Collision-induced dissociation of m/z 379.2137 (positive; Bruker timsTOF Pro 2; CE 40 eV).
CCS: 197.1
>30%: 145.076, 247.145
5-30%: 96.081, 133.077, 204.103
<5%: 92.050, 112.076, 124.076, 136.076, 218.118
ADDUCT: [M+H]+
FORMULA: C22H26N4O2
SMILES: COc1ccccc1NC(=O)C1CCN(Cc2cnc3c(C)cccn23)CC1
